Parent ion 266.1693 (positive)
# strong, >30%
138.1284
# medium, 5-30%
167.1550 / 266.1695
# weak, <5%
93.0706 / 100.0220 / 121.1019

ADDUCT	[M+H]+
NEUTRAL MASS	265.1613
FORMULA	C14H23N3S
FRAGMENTS	167.1550 C10H19N2+, 138.1284 C9H16N+, 121.1019 C9H13+
SMILES	Cc1csc(CNC2C3CCCNC3C2(C)C)n1
INSTRUMENT	Bruker timsTOF Pro 2
COLLISION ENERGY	20 eV
CCS	162.1
